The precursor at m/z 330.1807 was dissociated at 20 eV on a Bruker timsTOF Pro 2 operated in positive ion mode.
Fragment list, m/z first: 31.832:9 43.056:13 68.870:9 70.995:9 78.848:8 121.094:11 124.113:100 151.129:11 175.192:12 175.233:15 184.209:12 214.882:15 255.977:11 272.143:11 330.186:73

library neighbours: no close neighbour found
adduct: [M+H]+
formula: C18H23N3O3
fragments: 124.113 C8H14N+, 43.056 C3H7+
rdbe: 9
groups: amide; lactam; pyridine; morpholine; pyrrolidine
smiles: CN1C(=O)COC(C(=O)N2CCC(C3CC3)C2)C1c1cccnc1
